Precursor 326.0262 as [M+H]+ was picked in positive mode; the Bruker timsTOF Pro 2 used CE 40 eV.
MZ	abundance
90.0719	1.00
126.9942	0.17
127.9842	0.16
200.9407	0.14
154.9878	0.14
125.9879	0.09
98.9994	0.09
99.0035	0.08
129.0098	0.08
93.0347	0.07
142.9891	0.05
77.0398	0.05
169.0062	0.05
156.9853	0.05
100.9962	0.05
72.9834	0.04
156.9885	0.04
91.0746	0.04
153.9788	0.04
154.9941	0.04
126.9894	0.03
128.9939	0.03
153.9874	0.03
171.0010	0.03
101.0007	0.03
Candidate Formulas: C11H13ClFNO5S (+0.7 ppm), C8H13ClN5O3PS (+7.4 ppm), C15H7N3O4S (+9.8 ppm); 88 CHNOPSFCl formulas within 10 ppm
Formula: C11H13ClFNO5S
Groups: carboxylic acid; methoxy; sulfonamide; benzene ring; aryl chloride
Smiles: COc1c(C(=O)O)cc(Cl)cc1S(=O)(=O)NCCCF
